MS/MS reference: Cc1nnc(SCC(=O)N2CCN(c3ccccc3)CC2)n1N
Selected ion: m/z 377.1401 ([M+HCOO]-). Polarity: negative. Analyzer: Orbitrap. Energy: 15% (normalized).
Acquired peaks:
44.998:100 114.013:11[C3H4N3S-] 169.019:4[C5H5N4OS-] 331.135:41[C15H19N6OS-]
